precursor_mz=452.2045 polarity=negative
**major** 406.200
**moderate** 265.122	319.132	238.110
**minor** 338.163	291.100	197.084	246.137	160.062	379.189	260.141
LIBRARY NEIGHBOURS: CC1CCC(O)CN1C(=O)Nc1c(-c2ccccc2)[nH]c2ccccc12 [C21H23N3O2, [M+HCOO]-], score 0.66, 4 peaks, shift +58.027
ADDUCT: [M+HCOO]-
NEUTRAL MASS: 407.2070
FORMULA: C21H25N7O2
SMILES: O=C(CCN1CCOCC1)Nc1cccc(CNc2cncc(-n3cccn3)n2)c1
INSTRUMENT: Bruker timsTOF Pro 2
COLLISION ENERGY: 40 eV
CCS: 216.1
